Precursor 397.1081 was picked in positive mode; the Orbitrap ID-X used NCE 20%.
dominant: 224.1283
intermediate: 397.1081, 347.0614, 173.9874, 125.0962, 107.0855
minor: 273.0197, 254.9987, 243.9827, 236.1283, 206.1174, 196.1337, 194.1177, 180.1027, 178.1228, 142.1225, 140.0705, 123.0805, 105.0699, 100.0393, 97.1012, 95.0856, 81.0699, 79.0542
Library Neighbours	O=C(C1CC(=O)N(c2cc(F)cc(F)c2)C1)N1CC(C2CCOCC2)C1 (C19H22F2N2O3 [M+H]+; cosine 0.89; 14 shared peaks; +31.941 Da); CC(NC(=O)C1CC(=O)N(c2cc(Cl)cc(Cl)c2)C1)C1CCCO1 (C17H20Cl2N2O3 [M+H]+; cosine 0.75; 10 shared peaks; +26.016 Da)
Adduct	[M+H]+
Candidate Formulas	C19H22Cl2N2O3 (+0.2 ppm), C18H16N6O3S (+0.9 ppm), C10H17F5N6O3S (+1.3 ppm), C25H16O5 (+2.7 ppm), C13H23Cl2N6O2P (+2.8 ppm); 95 CHNOPSFCl formulas within 5 ppm
Formula	C19H22Cl2N2O3
Smiles	O=C(C1CC(=O)N(c2cc(Cl)cc(Cl)c2)C1)N1CC(C2CCOCC2)C1
